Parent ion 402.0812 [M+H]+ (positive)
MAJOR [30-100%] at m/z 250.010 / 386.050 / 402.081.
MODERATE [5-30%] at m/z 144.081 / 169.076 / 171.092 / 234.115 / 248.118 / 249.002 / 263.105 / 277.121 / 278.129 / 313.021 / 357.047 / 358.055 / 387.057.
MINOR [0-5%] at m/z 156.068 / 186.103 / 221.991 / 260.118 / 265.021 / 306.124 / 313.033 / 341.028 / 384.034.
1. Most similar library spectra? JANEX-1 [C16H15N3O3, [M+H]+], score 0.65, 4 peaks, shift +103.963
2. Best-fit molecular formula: C19H20BrN3O2
3. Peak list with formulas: 386.050 C18H17BrN3O2+; 358.055 C17H17BrN3O+; 278.129 C17H16N3O+; 250.010 C11H11BrN2+; 249.002 C11H10BrN2+
4. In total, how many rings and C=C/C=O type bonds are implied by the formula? 11
5. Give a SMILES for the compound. COc1ccc(Nc2cc(C)nc3c(C)cc(Br)c(N)c23)cc1OC
6. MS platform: Orbitrap ID-X, MSn scans merged into one pseudo-MS2
7. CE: NCE 20/40/45/60 merged
